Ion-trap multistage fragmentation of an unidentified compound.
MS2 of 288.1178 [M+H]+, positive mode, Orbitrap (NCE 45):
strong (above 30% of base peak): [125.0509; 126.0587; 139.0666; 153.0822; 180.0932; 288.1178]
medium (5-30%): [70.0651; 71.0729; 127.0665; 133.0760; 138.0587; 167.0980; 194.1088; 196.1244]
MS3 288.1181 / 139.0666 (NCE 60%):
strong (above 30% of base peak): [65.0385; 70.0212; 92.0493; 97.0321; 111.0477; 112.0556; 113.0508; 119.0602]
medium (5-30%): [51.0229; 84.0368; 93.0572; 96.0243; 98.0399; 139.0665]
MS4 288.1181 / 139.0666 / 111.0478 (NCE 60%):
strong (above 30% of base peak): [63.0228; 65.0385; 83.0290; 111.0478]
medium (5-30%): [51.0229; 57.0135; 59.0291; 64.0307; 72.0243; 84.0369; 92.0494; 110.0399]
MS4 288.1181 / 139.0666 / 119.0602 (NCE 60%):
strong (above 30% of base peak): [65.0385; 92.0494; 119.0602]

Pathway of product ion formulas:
C12H19FN3O2S+, minus C5H11NO2S gives C7H8FN2+, minus CH2N gives C6H6FN+
C12H19FN3O2S+, minus C5H11NO2S gives C7H8FN2+, minus FH gives C7H7N2+
1. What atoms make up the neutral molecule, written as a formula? C12H18FN3O2S
2. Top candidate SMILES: c1(N2CCN(S(=O)(=O)CC)CC2C)ccncc1F
